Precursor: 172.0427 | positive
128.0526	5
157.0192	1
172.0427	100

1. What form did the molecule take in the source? [M+H]+
2. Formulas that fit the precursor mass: C7H9NO2S (+0.1 ppm), C5H3F2N5 (-1.3 ppm)
3. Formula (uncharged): C7H9NO2S
4. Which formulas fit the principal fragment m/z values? 128.0526 C6H10NS+
5. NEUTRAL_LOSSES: CO2 (carbon dioxide) to 128.0526
6. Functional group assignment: carboxylic acid; thiazole
7. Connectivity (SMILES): CCc1nc(C)c(C(=O)O)s1
8. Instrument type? Orbitrap ID-X
9. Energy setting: NCE 20%
